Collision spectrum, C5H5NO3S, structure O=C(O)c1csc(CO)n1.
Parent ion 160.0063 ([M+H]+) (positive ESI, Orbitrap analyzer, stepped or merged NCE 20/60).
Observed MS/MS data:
strong (>30%): 160.006 [C5H6NO3S+]
medium (5-30%): 56.979 83.990 [C3H2NS+]
weak (<5%): 44.979 80.024 129.996 [C4H4NO2S+]
